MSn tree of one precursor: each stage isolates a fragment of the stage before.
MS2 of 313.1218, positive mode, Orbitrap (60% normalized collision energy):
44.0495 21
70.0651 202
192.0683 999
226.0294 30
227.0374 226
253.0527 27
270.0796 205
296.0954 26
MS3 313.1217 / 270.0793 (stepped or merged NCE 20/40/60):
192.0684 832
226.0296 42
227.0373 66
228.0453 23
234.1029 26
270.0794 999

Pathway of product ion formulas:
C17H18ClN4+, minus C2H5N gives C15H13ClN3+
Question: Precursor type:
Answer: [M+H]+
Question: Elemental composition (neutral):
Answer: C17H17ClN4
Question: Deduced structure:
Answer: Clc1ccc2c(c1)N=C(N1CCNCC1)c1ccccc1N2
Question: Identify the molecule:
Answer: N-Desmethylclozapine
